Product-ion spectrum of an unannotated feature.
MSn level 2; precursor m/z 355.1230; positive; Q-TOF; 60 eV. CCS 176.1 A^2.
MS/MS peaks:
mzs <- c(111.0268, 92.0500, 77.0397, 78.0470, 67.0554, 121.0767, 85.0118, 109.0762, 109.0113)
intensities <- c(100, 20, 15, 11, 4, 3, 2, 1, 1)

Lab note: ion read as [M+H]+, so M = 355.1230 - 1.0073 = 354.1157 Da.
96 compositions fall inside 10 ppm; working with C18H18N4O2S (+1.9 ppm; RDBE 12).
Interpreting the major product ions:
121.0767 C7H9N2+, loss of C11H10N2O2S
111.0268 C6H7S+, loss of C12H12N4O2
92.0500 C6H6N+, loss of C12H13N3O2S
77.0397 C6H5+, loss of C12H14N4O2S
The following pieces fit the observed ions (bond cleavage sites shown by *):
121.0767 *CN(*)Cc1ccccn1
111.0268 *Cc1ccc(C)s1
92.0500 *Cc1ccccn1
Match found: C18H18N4O2S / Cc1ccc(Cc2noc(C3CC(=O)N(Cc4ccccn4)C3)n2)s1
